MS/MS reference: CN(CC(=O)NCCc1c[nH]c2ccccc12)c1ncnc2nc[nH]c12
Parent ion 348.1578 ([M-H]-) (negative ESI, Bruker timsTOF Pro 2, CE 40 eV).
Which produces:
Strong (over 30%)	160.063 [C7H6N5-] / 162.078 [C7H8N5-] / 173.035 [C7H3N5O-]
Medium (5 to 30%)	118.029 / 132.045 / 145.040 / 146.047 [C6H4N5-] / 147.055 / 148.063 [C6H6N5-] / 188.058 [C8H6N5O-] / 205.084 [C8H9N6O-] / 348.159 [C18H18N7O-]
